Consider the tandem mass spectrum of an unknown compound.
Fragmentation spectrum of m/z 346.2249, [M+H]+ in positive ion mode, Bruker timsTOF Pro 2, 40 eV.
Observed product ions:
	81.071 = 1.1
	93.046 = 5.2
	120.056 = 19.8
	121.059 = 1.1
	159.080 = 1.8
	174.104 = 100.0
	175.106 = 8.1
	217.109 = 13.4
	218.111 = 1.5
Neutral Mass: 345.2165
Precursor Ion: C18H28N5O2+
Fragments: 217.109 C11H13N4O+, 174.104 C10H12N3+, 120.056 C6H6N3+, 93.046 C5H5N2+
Formula: C18H27N5O2
Rdbe: 8
Groups: methoxy, urea, pyridine
Smiles: COCC1(CNC(=O)NC(c2nnc3ccccn23)C(C)C)CCC1
